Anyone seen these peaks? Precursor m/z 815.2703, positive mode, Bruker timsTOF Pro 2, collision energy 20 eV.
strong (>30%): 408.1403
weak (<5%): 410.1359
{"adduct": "[2M+H]+", "neutral_mass": "407.1304", "formula": "C22H21N3O3S", "rdbe": "14"}
